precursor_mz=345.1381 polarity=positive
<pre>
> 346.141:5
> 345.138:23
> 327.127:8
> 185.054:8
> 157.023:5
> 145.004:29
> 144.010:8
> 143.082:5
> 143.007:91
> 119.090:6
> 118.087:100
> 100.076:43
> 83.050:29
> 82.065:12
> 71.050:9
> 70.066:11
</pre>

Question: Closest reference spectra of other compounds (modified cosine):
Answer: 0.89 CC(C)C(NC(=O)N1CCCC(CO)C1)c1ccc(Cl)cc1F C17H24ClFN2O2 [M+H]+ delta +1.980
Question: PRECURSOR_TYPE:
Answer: [M+H]+
Question: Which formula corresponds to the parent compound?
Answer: C16H22ClFN2O3
Question: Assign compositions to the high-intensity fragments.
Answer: 143.007 C7H5ClF+, 118.087 C5H12NO2+, 100.076 C5H10NO+, 83.050 C5H7O+, 82.065 C5H8N+
Question: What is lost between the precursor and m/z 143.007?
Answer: C9H18N2O3
Question: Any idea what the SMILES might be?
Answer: CC(C)C(NC(=O)NCC1(O)CCOC1)c1ccc(Cl)cc1F
Question: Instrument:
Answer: Bruker timsTOF Pro 2
Question: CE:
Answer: stepped 20/40/60 eV
Question: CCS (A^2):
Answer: 179.8
